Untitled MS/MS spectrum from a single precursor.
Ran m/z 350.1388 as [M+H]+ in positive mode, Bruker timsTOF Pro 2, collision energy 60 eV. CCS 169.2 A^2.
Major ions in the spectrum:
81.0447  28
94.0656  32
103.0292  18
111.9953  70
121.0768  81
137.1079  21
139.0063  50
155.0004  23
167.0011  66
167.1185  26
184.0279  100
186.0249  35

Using [M+H]+, the arithmetic 350.1388 - 1.0073 gives 349.1315 Da for M.
Candidates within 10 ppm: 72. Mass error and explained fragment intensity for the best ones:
C13H23N3O6S +2.2 ppm, 97%
C16H20ClN5O2 +2.8 ppm, 100%
C15H20N5O3P +3.3 ppm, 100%
C14H16FN7O3 +4.7 ppm, 100%
Fragments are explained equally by C16H20ClN5O2 and C15H20N5O3P; identified formula C16H20ClN5O2 (+2.8 ppm, RDBE 9).
Assign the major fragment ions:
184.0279 C7H7ClN3O+, loss of C9H14N2O
167.1185 C9H15N2O+, loss of C7H6ClN3O
167.0011 C7H4ClN2O+, loss of C9H17N3O
155.0004 C6H4ClN2O+, loss of C10H17N3O
139.0063 C6H4ClN2+, loss of C10H17N3O2
121.0768 C7H9N2+, loss of C9H12ClN3O2
111.9953 C5H3ClN+, loss of C11H18N4O2
94.0656 C6H8N+, loss of C10H13ClN4O2
81.0447 C4H5N2+, loss of C12H16ClN3O2
Which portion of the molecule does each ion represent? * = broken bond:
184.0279 *CNc1ncc(C(N)=O)cc1Cl
167.1185 *C1CCOC1c1ccnn1CC
167.0011 *CNc1ncc(C(*)=O)cc1Cl
155.0004 *c1ncc(C(N)=O)cc1Cl
Assigned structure CCn1nccc1C1OCCC1CNc1ncc(C(N)=O)cc1Cl; molecular formula C16H20ClN5O2.
